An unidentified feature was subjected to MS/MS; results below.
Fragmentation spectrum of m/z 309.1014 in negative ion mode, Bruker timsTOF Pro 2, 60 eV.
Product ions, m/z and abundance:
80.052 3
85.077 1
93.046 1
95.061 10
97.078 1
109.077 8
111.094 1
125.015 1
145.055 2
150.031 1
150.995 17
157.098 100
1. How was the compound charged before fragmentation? [M-H]-
2. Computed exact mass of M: 310.1084
3. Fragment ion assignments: 157.098 C7H13N2O2-, 150.995 C8H4ClO-, 109.077 C6H9N2-, 95.061 C5H7N2-, 80.052 C5H6N-
4. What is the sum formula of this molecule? C15H19ClN2O3
5. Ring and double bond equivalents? 7
6. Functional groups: carboxylic acid, amide, secondary amine, benzene ring, pyrrolidine, aryl chloride
7. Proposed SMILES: c1ccc(Cl)cc1CC(=O)N1CCC(C)(NCC(=O)O)C1
